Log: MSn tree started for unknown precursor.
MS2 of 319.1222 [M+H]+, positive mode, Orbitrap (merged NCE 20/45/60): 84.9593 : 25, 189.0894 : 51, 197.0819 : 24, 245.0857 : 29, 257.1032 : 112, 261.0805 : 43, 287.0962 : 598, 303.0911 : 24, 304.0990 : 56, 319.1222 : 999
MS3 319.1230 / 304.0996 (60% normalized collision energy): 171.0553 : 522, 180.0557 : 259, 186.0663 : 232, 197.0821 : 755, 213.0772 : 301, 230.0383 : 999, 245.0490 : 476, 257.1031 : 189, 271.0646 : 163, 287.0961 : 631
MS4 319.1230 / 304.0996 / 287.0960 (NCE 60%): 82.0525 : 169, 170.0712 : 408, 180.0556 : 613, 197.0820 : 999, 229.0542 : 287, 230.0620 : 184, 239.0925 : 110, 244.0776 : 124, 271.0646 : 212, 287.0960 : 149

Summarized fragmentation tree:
C15H19N4O2S+, minus CH3 gives C14H16N4O2S+, minus HO gives C14H15N4OS+
1. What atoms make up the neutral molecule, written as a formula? C15H18N4O2S
2. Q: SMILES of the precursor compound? c1c(NC(C)=O)ccc(OC)c1Nc1nc(SC)ncc1C
3. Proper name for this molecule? N-(4-methoxy-3-{[5-methyl-2-(methylsulfanyl)pyrimidin-4-yl]amino}phenyl)acetamide
